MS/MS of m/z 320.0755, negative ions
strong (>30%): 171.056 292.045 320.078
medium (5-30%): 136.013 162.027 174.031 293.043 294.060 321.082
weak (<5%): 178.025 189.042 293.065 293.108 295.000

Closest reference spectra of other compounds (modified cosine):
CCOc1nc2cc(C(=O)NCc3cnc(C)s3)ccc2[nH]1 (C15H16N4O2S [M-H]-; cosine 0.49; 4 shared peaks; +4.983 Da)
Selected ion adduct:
[M-H]-
Exact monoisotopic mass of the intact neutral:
321.0837
Molecular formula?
C14H10F3N5O
Substructures:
amide; nitrile; benzene ring; trifluoromethyl
Any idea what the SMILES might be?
N#Cc1cccc(C(=O)N2CCn3c(nnc3C(F)(F)F)C2)c1
Instrument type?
Bruker timsTOF Pro 2
Energy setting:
20 eV
CCS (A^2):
163.6
